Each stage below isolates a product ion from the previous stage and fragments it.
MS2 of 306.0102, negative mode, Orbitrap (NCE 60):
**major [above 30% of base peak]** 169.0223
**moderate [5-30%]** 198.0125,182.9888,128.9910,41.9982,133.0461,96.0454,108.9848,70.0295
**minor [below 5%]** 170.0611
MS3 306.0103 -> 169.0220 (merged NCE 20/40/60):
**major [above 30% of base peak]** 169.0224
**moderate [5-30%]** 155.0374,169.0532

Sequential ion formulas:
C12H11Cl2FNO3- -(C3H4ClNO3)-> C9H7ClF-
1. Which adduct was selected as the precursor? [M+Cl]-
2. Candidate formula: C12H11ClFNO3
3. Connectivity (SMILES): CN1C(=O)CC(C(=O)O)C1c1ccc(Cl)c(F)c1
